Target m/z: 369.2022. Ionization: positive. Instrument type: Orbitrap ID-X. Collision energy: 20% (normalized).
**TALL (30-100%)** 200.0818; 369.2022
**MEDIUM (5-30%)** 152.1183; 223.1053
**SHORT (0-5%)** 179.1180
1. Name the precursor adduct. [M+H]+
2. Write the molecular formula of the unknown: C19H24N6O2
3. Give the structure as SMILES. n1cc(C(=O)N2CCC(N3CCNC3=O)CC2)ccc1-n1nc(C)cc1C
